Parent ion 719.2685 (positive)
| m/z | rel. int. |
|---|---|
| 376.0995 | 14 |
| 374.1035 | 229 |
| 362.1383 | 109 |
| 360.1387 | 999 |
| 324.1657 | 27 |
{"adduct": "[2M+H]+", "formula": "C18H21N3O3S", "instrument": "Bruker timsTOF Pro 2", "collision_energy": "20 eV", "ccs": "261.7"}
